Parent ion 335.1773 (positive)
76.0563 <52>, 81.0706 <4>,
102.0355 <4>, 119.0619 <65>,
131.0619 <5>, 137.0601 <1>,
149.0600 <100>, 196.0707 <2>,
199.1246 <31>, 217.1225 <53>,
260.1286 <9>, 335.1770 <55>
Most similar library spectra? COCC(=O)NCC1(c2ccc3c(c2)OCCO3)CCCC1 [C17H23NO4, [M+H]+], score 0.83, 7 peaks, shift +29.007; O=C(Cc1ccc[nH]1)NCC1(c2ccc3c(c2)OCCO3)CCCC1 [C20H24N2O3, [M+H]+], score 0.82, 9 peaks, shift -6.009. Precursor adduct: [M+H]+. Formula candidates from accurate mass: C18H23FN2O3 (+2.3 ppm), C15H27ClF4O (+4.1 ppm), C12H24FN6O2P (+5.3 ppm), C26H22 (-6.4 ppm), C13H26N4O4S (+7.6 ppm); 40 CHNOPSFCl formulas within 10 ppm. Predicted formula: C18H23FN2O3. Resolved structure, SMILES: O=C(NCC1(c2ccc3c(c2)OCCO3)CCCC1)N1CC(F)C1. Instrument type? Bruker timsTOF Pro 2. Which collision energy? 20 eV. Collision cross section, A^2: 177.9.
